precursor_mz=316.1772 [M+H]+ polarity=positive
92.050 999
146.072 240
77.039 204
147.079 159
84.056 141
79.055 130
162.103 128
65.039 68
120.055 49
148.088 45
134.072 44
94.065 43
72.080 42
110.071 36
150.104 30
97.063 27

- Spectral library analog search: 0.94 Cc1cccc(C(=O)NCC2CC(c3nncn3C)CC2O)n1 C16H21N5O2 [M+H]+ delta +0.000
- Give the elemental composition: C16H21N5O2
- Annotate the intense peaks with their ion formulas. 162.103 C9H12N3+, 146.072 C8H8N3+, 120.055 C6H6N3+, 92.050 C6H6N+, 84.056 C3H6N3+, 79.055 C6H7+, 77.039 C6H5+, 65.039 C5H5+
- Unsaturation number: 9
- Which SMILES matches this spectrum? Cc1cccnc1C(=O)NCC1CC(c2nncn2C)CC1O
- MS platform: Bruker timsTOF Pro 2
- Energy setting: 60 eV
- Collision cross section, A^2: 172.7
